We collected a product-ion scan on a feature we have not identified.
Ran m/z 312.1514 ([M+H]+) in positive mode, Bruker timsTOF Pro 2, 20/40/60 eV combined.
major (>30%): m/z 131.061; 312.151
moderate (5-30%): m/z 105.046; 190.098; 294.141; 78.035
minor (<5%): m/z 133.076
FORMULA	C18H18FN3O
RDBE	11
SMILES	OC1CC(c2ccc(F)cc2)N(Cc2cn3ccccc3n2)C1
